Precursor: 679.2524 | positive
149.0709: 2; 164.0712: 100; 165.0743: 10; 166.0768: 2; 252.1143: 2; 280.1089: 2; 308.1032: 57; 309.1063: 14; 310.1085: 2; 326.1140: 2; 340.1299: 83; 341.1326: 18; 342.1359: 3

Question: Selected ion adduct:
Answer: [2M+H]+
Question: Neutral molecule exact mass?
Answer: 339.1219
Question: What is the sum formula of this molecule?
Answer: C18H17N3O4
Question: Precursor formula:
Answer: C36H35N6O8+
Question: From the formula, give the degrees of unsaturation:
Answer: 12
Question: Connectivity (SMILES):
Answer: COC(=O)c1cccc(NCC(=O)N2CC(=O)Nc3ccccc32)c1
Question: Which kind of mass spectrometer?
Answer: Bruker timsTOF Pro 2
Question: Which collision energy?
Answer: 20/40/60 eV combined
Question: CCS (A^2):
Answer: 249.6
